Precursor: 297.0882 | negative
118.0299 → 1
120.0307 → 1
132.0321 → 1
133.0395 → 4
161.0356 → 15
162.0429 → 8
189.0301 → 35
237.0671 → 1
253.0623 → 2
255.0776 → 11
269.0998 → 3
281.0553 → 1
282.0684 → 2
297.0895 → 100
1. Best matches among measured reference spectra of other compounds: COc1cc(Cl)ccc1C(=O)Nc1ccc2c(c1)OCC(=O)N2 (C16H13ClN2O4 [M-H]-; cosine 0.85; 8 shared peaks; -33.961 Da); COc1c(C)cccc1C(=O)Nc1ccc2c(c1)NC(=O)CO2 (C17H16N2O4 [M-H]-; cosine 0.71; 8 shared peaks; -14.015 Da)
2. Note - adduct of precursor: [M-H]-
3. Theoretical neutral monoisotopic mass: 298.0954
4. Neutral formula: C16H14N2O4
5. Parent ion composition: C16H13N2O4-
6. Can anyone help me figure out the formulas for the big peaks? 255.0776 C14H11N2O3-, 189.0301 C9H5N2O3-, 161.0356 C8H5N2O2-
7. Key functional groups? amide, lactam, methoxy, benzene ring
8. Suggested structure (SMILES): c12ccc(NC(=O)c3ccccc3OC)cc1OCC(=O)N2
9. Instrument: Bruker timsTOF Pro 2
10. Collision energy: 20/40/60 eV combined
11. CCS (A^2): 171.9
